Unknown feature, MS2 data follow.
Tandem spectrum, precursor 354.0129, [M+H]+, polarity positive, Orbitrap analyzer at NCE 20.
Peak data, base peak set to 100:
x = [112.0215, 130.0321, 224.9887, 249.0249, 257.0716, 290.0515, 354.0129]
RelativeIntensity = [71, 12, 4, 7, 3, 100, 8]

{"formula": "C14H12ClN3O2S2", "groups": "benzene ring; imidazole; thiazole; aryl chloride", "smiles": "Cc1nc(CS(=O)(=O)c2nccn2-c2cccc(Cl)c2)cs1"}
